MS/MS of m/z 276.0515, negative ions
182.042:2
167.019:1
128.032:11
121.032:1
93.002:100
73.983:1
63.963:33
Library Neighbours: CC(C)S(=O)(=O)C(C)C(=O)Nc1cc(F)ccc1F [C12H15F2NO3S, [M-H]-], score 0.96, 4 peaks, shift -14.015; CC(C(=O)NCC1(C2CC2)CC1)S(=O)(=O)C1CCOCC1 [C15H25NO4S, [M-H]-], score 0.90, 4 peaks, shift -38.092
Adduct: [M-H]-
Neutral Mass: 277.0584
Candidate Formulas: C11H13F2NO3S (+1.3 ppm), C9H10F3N5S (-7.7 ppm), C7H16ClNO8 (+8.4 ppm); 34 CHNOPSFCl formulas within 10 ppm
Formula: C11H13F2NO3S
Fragments: 128.032 C6H4F2N-, 93.002 C2H5O2S-, 63.963 O2S-
Groups: amide, sulfone, benzene ring, aryl fluoride
Smiles: C(C)S(=O)(=O)C(C)C(=O)Nc1ccc(F)c(F)c1
Instrument: Bruker timsTOF Pro 2
Collision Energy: 40 eV
Ccs: 155.7
